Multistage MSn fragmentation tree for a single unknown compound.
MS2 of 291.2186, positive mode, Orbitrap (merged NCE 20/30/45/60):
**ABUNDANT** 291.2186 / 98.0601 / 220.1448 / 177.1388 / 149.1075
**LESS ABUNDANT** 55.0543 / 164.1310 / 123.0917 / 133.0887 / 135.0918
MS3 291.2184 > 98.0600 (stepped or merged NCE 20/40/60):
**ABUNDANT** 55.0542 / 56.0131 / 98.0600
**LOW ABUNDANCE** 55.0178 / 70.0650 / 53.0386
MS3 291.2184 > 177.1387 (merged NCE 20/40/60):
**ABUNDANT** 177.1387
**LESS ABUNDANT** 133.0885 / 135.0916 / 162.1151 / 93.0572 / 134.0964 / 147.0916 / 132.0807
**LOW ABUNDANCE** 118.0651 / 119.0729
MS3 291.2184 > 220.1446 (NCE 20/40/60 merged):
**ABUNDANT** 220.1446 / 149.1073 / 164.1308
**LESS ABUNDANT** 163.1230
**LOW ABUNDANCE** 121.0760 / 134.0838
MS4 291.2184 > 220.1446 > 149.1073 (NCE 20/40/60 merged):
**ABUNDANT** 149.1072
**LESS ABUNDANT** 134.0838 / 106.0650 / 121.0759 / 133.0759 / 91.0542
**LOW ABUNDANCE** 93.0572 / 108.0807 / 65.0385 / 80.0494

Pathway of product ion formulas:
C16H27N4O+ -(C11H19N3)-> C5H8NO+
C16H27N4O+ -(C5H10N2O)-> C11H17N2+
C16H27N4O+ -(C4H9N)-> C12H18N3O+ -(C3H5NO)-> C9H13N2+
Selected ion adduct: [M+H]+
Molecular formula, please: C16H26N4O
Proposed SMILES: CN(C)c1ccc(C(C)(C)CNC(=O)N2CCCC2)cn1
